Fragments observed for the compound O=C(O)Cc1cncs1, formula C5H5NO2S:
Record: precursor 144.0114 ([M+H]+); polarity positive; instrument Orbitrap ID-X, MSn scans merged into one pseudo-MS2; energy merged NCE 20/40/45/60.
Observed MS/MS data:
HIGH (30-100%): [144.011 99.013]
MID (5-30%): [72.003 98.006 70.995 126.001 44.979]
LOW (0-5%): [54.034]
